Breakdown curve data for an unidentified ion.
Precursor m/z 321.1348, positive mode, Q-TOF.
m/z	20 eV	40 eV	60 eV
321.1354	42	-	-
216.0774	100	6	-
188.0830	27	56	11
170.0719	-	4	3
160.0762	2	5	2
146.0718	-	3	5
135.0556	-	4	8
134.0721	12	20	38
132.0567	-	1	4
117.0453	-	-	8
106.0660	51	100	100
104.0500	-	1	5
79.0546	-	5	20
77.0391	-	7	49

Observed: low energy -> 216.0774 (C11H10N3O2+) base peak; high energy -> 106.0660 (C7H8N+) base peak.
ADDUCT	[M+H]+
FRAGMENTS	216.0774 C11H10N3O2+, 188.0830 C10H10N3O+, 134.0721 C7H8N3+, 106.0660 C7H8N+, 79.0546 C6H7+, 77.0391 C6H5+
FORMULA	C18H16N4O2
SMILES	O=C(Nc1ccc2c[nH]nc2c1)C1CC(=O)N(c2ccccc2)C1
